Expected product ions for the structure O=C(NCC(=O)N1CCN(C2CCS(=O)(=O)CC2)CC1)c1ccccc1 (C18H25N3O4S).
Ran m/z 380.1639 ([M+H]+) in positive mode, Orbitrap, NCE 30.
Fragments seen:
strong (>30%): 219.116 [C9H19N2O2S+]
medium (5-30%): 105.033 [C7H5O+] 134.060 [C8H8NO+] 162.055 [C9H8NO2+]
